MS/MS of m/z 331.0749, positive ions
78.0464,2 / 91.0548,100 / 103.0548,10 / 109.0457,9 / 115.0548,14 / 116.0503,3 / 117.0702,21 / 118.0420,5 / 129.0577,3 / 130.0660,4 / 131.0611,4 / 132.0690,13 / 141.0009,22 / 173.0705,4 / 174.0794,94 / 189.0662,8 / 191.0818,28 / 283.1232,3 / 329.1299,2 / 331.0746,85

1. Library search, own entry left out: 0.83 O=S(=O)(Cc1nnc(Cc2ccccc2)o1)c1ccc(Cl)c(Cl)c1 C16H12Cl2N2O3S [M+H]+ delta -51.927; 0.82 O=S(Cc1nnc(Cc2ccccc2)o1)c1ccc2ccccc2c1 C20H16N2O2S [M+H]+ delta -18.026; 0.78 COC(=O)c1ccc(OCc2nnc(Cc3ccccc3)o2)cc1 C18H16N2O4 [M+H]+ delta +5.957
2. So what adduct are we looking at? [M+H]+
3. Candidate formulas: C16H14N2O4S (+0.6 ppm), C11H17F3N2O2S2 (-2.2 ppm), C17H15FN2S2 (+4.7 ppm), C15H19ClO4S (-5.0 ppm); 94 CHNOPSFCl formulas within 10 ppm
4. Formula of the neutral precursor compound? C16H14N2O4S
5. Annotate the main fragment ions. 174.0794 C10H10N2O+; 141.0009 C6H5O2S+; 91.0548 C7H7+
6. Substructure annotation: sulfone; phenol; benzene ring
7. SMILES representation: O=S(=O)(Cc1nnc(Cc2ccccc2)o1)c1ccc(O)cc1
8. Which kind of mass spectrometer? Bruker timsTOF Pro 2
9. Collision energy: stepped 20/40/60 eV
10. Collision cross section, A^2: 178.7
